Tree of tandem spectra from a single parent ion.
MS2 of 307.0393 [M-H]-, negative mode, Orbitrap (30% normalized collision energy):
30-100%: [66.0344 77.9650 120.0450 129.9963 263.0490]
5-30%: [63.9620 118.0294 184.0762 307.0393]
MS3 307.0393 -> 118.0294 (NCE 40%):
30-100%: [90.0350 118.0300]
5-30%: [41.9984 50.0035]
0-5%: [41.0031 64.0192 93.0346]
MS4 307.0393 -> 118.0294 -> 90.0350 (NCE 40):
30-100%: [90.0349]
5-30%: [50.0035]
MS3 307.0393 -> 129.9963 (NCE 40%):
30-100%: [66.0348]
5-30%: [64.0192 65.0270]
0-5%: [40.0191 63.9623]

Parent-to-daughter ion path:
C13H11N2O5S- -(C6H7NO4S)-> C7H4NO- -(CO)-> C6H4N-
C13H11N2O5S- -(C9H7NO3)-> C4H4NO2S-
- Give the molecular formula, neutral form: C13H12N2O5S
- SMILES: O=C(O)c1cc(S(=O)(=O)NC2COc3ccccc32)c[nH]1
